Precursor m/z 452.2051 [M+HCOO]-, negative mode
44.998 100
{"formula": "C21H25N7O2", "precursor_ion": "C22H26N7O4-", "smiles": "n1cc(C(=O)N2CC3CN(c4ccc5nnc(C)n5n4)CC3C2)ccc1OC(C)C", "instrument": "Orbitrap ID-X", "collision_energy": "NCE 20"}
